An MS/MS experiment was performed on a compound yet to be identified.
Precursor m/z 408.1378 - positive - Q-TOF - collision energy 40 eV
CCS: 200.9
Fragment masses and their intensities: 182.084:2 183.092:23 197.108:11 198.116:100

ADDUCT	[M+H]+
FORMULA	C22H21N3O3S
SMILES	Cc1ccc(Nc2ccccc2NS(=O)(=O)c2ccc3c(c2)CCC(=O)N3)cc1
